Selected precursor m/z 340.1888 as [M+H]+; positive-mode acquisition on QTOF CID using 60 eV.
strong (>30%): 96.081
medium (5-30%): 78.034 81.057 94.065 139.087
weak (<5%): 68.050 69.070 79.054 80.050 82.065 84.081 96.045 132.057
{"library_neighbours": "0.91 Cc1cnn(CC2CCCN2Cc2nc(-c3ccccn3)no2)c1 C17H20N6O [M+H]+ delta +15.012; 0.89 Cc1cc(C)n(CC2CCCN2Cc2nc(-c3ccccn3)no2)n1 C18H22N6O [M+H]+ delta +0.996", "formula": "C17H21N7O", "fragments": "96.081 C6H10N+; 94.065 C6H8N+; 84.081 C5H10N+; 81.057 C5H7N+; 80.050 C5H6N+; 78.034 C5H4N+; 69.070 C5H9+; 68.050 C4H6N+", "smiles": "Cc1nc(C)n(CC2CCCN2Cc2nc(-c3ccccn3)no2)n1", "name": "2-[5-({2-[(3,5-dimethyl-1H-1,2,4-triazol-1-yl)methyl]pyrrolidin-1-yl}methyl)-1,2,4-oxadiazol-3-yl]pyridine"}
